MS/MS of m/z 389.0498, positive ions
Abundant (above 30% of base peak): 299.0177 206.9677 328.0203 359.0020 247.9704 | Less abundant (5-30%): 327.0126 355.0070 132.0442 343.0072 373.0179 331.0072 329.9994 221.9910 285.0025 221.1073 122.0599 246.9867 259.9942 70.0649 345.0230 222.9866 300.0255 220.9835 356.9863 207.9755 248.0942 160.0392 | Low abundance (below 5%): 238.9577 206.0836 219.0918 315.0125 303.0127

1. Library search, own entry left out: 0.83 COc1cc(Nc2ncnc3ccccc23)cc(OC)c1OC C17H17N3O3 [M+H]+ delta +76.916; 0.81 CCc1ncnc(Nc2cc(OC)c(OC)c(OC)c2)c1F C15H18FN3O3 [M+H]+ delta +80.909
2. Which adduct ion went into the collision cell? [M+H]+
3. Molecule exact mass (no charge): 388.0423
4. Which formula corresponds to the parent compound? C18H17BrN2O3
5. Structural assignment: COc1cc(Nc2ccnc3ccc(Br)cc23)cc(OC)c1OC
6. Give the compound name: SGC-GAK-1
7. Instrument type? Orbitrap ID-X
8. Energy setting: NCE 60%
